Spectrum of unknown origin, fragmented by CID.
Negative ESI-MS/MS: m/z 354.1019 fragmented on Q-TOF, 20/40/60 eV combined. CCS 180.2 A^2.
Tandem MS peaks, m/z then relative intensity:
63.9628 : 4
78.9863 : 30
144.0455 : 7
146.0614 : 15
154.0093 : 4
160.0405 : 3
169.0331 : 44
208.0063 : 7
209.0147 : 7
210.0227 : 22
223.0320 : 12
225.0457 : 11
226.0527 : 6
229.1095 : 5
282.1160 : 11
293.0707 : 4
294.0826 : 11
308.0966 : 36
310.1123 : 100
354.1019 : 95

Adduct [M-H]- -> M = 354.1019 + 1.0073 = 355.1092 Da
Candidates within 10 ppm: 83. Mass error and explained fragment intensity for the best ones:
C16H21NO6S +0.6 ppm, 98%
C15H19FN3O4P -1.5 ppm, 89%
C10H22N5O5PS +3.5 ppm, 95%
Best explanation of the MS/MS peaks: C16H21NO6S (+0.6 ppm, RDBE 7).
Interpreting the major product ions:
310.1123 C15H20NO4S-, loss of carbon dioxide (CO2)
308.0966 C15H18NO4S-, loss of formic acid (or H2O + CO) (CH2O2)
294.0826 C14H16NO4S-, loss of acetic acid (C2H4O2)
282.1160 C14H20NO3S-, loss of C2O3
223.0320 C10H9NO3S-, loss of C6H11O3
210.0227 C9H8NO3S-, loss of C7H12O3
169.0331 C8H9O2S-, loss of C8H11NO4
146.0614 C9H8NO-, loss of C7H12O5S
78.9863 CH3O2S-, loss of C15H17NO4
Cleavage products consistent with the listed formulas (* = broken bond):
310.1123 *CN(C(=O)c1cc(S(C)(=O)=O)ccc1C)C1CCOCC1
308.0966 *CN(C(=O)c1cc(S(C)(=O)=O)ccc1C)C1CCOCC1
294.0826 *N(C(=O)c1cc(S(C)(=O)=O)ccc1C)C1CCOCC1
223.0320 *CN(*)C(=O)c1cc(S(C)(=O)=O)ccc1C
What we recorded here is 2-[1-(5-methanesulfonyl-2-methylphenyl)-N-(oxan-4-yl)formamido]acetic acid, with formula C16H21NO6S and SMILES Cc1ccc(S(C)(=O)=O)cc1C(=O)N(CC(=O)O)C1CCOCC1.
